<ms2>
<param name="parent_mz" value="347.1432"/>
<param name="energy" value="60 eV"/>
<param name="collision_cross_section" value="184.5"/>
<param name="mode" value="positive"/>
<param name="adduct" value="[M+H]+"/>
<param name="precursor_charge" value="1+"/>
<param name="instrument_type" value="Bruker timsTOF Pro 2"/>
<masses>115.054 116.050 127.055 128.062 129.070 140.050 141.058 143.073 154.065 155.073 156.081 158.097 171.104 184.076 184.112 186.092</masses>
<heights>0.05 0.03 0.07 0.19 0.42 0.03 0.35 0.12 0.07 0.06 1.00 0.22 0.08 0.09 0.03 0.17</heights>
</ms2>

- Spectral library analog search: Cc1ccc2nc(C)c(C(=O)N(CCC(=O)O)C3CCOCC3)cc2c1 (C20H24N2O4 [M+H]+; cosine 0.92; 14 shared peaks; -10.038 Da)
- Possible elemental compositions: C18H22N2O3S (+2.3 ppm), C13H22F4N2O2S (+6.1 ppm), C17H21F3O4 (-9.4 ppm); 78 CHNOPSFCl formulas within 10 ppm
- From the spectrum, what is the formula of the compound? C18H22N2O3S
- Annotated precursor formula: C18H23N2O3S+
- Which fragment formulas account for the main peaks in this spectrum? 186.092 C12H12NO+; 184.076 C12H10NO+; 158.097 C11H12N+; 156.081 C11H10N+; 143.073 C10H9N+
- Which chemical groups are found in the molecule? amide; sulfone; benzene ring; pyridine
- Name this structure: 4-(2,7-dimethylquinoline-3-carbonyl)-2,3-dimethyl-1lambda6-thiomorpholine-1,1-dione
- Which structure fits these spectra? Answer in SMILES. Cc1ccc2cc(C(=O)N3CCS(=O)(=O)C(C)C3C)c(C)nc2c1
